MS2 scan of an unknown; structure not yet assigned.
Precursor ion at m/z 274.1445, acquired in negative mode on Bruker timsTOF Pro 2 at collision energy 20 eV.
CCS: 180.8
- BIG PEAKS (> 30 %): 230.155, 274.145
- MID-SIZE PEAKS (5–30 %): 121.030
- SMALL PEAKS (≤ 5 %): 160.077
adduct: [M-H]-
neutral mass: 275.1521
precursor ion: C16H20NO3-
fragments: 230.155 C15H20NO-; 121.030 C7H5O2-
neutral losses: CO2 (carbon dioxide) to 230.155
formula: C16H21NO3
rdbe: 7
groups: carboxylic acid, amide, benzene ring
smiles: C1(N(C(=O)c2cccc(C(=O)O)c2)C(C)C(C)C)CC1
name: 3-[cyclopropyl(3-methylbutan-2-yl)carbamoyl]benzoic acid
